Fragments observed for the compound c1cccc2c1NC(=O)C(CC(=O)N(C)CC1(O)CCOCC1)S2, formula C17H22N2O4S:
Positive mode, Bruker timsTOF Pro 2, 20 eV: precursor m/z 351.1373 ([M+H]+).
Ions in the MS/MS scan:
mz_array: [97.066,128.107,146.119,164.018,206.027,237.070,333.128]
intensity_array: [2.3,23.1,3.3,6.8,81.8,2.7,100.0]
CCS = 181.0
